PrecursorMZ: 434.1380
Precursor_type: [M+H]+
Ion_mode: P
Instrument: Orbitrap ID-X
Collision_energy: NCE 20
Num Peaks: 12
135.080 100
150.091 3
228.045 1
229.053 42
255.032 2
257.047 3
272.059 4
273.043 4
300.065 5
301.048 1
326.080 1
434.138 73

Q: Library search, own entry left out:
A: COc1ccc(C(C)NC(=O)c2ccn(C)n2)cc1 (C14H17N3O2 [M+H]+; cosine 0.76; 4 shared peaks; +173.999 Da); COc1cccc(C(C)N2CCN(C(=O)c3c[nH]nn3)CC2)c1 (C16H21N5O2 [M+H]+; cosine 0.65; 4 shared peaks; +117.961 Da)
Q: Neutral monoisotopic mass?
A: 433.1306
Q: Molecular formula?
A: C23H20ClN5O2
Q: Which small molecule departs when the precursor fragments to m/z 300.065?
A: C9H10O
Q: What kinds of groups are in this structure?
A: amide; methoxy; benzene ring; pyridine; aryl chloride
Q: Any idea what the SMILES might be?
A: COc1ccc(C(C)NC(=O)c2nnn(-c3ccc(Cl)cc3)c2-c2cccnc2)cc1
